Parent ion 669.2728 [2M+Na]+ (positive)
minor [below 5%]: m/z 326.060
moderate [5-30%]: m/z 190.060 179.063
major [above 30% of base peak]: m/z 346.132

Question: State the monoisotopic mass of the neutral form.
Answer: 323.1416
Question: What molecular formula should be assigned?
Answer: C14H21N5O2S
Question: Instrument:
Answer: Bruker timsTOF Pro 2
Question: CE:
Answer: 20/40/60 eV combined
Question: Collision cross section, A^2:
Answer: 246.5
